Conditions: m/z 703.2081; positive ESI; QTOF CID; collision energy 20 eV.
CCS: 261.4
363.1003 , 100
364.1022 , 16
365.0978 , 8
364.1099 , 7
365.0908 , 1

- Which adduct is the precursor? [2M+Na]+
- What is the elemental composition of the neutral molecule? C15H20N2O5S
